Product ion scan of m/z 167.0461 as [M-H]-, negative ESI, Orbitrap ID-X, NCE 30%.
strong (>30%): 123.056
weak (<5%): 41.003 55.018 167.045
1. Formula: C7H8N2O3
2. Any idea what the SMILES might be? OC(=O)c1c(C)c(C)n[nH]c1=O
